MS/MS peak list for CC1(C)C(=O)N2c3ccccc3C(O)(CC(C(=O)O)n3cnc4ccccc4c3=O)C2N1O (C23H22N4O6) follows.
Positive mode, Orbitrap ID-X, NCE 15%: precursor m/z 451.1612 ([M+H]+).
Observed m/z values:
**> 30 %** 197.108 225.103 371.151 373.045
**5–30 %** 147.055 287.103 416.148
**≤ 5 %** 101.003 213.103 270.100 343.155
